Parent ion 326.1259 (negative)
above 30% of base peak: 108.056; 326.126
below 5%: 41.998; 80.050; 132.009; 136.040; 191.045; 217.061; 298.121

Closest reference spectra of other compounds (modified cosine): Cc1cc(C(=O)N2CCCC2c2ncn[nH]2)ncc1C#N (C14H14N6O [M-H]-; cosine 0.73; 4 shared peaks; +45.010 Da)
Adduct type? [M-H]-
Possible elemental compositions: C15H25Cl2F2N (-0.1 ppm), C16H17N5O3 (+0.1 ppm), C13H26FNO3S2 (-1.9 ppm), C15H21NO7 (+4.2 ppm); 22 CHNOPSFCl formulas within 5 ppm
Write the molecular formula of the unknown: C16H17N5O3
Exercise: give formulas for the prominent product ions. 191.045 C9H7N2O3-, 136.040 C7H6NO2-, 108.056 C5H6N3-
Structure, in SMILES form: O=C(Nc1ccc2c(c1)OCO2)N1CC(n2cc(C3CC3)nn2)C1
Which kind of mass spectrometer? Orbitrap ID-X
CE: NCE 20%
